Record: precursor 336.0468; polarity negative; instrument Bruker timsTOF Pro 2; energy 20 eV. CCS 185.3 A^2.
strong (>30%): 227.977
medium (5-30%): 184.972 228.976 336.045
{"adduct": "[M-H]-", "formula": "C13H16BrN5O", "precursor_ion": "C13H15BrN5O-", "rdbe": "8", "smiles": "Cc1nc(CNC(=O)c2[nH]nc(C3CC3)c2Br)[nH]c1C"}
